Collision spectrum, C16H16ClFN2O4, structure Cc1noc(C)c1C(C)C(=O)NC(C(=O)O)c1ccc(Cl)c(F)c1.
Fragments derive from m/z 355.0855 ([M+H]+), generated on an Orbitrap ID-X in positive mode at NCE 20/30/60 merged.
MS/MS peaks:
MZ	rel_int [%]	label
124.075	100	C7H10NO+
82.065	47	C5H8N+
355.085	14	C16H17ClFN2O4+
131.005	8	C6H5ClF+
43.018	7	C2H3O+
158.016	6	C7H6ClFN+
159.000	4	C7H5ClFO+
152.070	3	C8H10NO2+
